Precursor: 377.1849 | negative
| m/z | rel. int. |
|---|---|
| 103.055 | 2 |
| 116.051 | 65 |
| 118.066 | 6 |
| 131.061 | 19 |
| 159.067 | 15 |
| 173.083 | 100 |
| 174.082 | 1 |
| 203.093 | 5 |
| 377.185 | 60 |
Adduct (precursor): [M-H]-. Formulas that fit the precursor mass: C13H27ClF4N6 (0.0 ppm), C19H22N8O (+1.4 ppm), C9H28F2N10S2 (+3.7 ppm); 64 CHNOPSFCl formulas within 10 ppm. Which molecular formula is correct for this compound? C19H22N8O. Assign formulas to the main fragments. 203.093 C10H11N4O-, 173.083 C9H9N4-, 159.067 C8H7N4-, 131.061 C8H7N2-. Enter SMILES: Cc1ccc(-c2nnn(CC(=O)NC3CCCN(c4cccnn4)C3)n2)cc1. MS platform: Bruker timsTOF Pro 2. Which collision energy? 20/40/60 eV combined. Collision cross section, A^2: 199.1.
